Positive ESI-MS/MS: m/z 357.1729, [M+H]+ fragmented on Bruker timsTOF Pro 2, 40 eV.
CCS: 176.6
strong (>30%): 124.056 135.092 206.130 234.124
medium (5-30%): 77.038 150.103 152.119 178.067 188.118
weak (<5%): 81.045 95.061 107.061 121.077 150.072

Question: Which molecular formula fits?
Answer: C19H21FN4O2
Question: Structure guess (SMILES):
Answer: O=C(C1CC(=O)N(c2ccccc2F)C1)N1CCC(c2ccn[nH]2)CC1
